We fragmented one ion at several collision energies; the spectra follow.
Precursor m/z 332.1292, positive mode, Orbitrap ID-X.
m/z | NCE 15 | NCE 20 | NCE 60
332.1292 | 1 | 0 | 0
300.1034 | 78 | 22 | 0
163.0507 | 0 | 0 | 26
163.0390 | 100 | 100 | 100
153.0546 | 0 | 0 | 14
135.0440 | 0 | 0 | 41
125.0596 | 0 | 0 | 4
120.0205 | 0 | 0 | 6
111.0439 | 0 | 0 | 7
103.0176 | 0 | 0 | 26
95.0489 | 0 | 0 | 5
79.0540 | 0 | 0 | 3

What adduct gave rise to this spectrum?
[M+H]+
Annotate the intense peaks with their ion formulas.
300.1034 C17H15FNO3+, 163.0390 C9H7O3+, 135.0440 C8H7O2+, 103.0176 C7H3O+
Composition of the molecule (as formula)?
C18H18FNO4
Any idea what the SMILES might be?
COC(=O)c1ccc(C(=O)NCC(OC)c2cccc(F)c2)cc1
